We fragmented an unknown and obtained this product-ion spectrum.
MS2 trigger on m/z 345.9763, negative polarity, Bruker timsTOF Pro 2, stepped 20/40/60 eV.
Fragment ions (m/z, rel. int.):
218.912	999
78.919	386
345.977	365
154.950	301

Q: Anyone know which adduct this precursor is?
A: [M-H]-
Q: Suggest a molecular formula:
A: C12H14BrNO4S
Q: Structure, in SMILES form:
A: O=C(O)C1CCCCN1S(=O)(=O)c1ccc(Br)cc1
